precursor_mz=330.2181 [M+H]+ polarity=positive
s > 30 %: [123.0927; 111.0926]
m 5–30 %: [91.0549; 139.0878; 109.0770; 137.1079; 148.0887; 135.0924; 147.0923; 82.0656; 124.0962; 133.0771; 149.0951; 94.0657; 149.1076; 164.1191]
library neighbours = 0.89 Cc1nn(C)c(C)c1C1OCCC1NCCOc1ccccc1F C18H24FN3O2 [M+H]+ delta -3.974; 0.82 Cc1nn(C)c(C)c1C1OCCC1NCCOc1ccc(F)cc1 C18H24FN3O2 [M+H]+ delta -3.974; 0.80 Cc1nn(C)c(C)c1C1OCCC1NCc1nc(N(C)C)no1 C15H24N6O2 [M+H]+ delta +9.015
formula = C19H27N3O2
precursor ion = C19H28N3O2+
groups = secondary amine, benzene ring, pyrazole
smiles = Cc1cccc(OCCNC2CCOC2c2c(C)nn(C)c2C)c1
name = (2R,3S)-N-[2-(3-methylphenoxy)ethyl]-2-(1,3,5-trimethyl-1H-pyrazol-4-yl)oxolan-3-amine
instrument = Bruker timsTOF Pro 2
collision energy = 60 eV
ccs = 171.9
